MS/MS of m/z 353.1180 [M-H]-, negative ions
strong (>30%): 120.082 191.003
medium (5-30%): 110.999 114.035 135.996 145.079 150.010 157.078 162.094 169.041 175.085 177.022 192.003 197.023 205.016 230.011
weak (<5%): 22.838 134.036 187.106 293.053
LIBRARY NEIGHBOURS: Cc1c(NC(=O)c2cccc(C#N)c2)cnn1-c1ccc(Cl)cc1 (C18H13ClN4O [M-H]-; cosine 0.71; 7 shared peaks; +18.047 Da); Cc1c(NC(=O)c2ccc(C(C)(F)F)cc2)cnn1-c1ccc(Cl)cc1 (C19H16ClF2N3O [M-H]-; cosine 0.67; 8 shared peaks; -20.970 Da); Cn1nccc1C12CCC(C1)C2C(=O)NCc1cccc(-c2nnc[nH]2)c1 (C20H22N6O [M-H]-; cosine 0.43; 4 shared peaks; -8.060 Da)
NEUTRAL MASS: 354.1247
FORMULA: C19H19ClN4O
FRAGMENTS: 205.016 C10H6ClN2O-; 177.022 C9H6ClN2-; 120.082 C8H10N-
SMILES: Cc1c(NC(=O)c2ccc(C(C)C)nc2)cnn1-c1cccc(Cl)c1
INSTRUMENT: Bruker timsTOF Pro 2
COLLISION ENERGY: 60 eV
CCS: 195.8
